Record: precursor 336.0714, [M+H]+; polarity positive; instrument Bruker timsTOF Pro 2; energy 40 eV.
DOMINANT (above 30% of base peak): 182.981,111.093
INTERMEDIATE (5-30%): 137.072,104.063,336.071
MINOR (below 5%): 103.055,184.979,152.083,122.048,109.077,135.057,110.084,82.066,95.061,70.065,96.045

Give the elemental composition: C15H18BrN3O. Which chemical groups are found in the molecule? amide; benzene ring; pyrazole; aryl bromide. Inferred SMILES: Cc1cccc(CNC(=O)c2c(C)nn(C)c2C)c1Br.
